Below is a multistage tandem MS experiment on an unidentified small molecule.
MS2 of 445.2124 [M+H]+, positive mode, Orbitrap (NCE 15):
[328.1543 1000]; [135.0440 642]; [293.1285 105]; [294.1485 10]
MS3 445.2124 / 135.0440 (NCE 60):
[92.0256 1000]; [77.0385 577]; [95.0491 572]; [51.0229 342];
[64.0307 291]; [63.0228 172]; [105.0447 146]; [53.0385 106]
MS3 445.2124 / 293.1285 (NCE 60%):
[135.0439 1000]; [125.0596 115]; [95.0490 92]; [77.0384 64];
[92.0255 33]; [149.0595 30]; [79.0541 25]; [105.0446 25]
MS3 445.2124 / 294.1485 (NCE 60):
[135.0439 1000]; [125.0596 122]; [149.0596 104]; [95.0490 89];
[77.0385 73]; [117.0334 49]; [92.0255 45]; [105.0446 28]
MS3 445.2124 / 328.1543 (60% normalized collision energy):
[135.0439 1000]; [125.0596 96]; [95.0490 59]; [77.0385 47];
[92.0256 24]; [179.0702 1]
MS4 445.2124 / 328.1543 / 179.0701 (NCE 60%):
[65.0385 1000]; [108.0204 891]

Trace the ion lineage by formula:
C27H29N2O4+, minus C19H22N2O2 gives C8H7O2+
C27H29N2O4+, minus C9H12O2 gives C18H17N2O2+
C27H29N2O4+, minus C8H9NO2 gives C19H20NO2+
C27H29N2O4+, minus C8H7N gives C19H22NO4+
- So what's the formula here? C27H28N2O4
- Assigned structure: CCOc1ccc(C(CNC(=O)c2ccc(OC)cc2)c2c[nH]c3ccccc23)cc1OC
